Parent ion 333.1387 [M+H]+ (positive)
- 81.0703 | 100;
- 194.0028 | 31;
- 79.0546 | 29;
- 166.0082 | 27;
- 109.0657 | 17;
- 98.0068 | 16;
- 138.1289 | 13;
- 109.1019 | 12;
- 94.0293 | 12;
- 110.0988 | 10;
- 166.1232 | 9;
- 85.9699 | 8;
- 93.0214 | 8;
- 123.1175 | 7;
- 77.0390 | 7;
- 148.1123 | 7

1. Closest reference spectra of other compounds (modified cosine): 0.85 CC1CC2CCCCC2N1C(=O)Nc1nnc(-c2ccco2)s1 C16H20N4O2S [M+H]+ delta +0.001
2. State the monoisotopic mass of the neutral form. 332.1307
3. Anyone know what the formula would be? C16H20N4O2S
4. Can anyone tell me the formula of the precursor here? C16H21N4O2S+
5. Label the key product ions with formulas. 194.0028 C7H4N3O2S+; 166.0082 C6H4N3OS+; 109.0657 C7H9O+; 81.0703 C6H9+; 79.0546 C6H7+
6. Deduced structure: CC1CN(C(=O)Nc2nnc(-c3ccco3)s2)C2CCCCC12
7. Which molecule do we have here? N-[5-(furan-2-yl)-1,3,4-thiadiazol-2-yl]-3-methyl-octahydro-1H-indole-1-carboxamide
8. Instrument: Bruker timsTOF Pro 2
9. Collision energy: 60 eV
10. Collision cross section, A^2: 180.1
